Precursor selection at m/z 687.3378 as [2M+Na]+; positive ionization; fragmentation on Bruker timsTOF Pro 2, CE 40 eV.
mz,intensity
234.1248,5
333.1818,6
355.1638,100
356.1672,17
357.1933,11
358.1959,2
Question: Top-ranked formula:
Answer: C18H24N2O4
Question: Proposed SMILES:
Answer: O=C(NCCC1COc2ccccc2O1)N1CC2(CCOCC2)C1
